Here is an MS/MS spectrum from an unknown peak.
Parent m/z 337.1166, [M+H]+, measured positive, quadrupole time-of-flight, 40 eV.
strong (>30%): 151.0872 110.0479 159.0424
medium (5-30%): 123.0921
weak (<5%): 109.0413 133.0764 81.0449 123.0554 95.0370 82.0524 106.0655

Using [M+H]+, the arithmetic 337.1166 - 1.0073 gives 336.1093 Da for M.
Accurate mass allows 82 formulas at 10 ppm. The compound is C17H15F3N2O2 (+2.3 ppm, 10 rings plus double bonds).
Formulas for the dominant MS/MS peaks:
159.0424 C8H6F3+, loss of C9H10N2O2
133.0764 C8H9N2+, loss of C9H7F3O2
123.0921 C7H11N2+, loss of C10H5F3O2
110.0479 C5H6N2O+, loss of C12H10F3O
Compound: CC1CN(C(=O)Cc2ccc(C(F)(F)F)cc2)c2cccnc2O1; Formula: C17H15F3N2O2
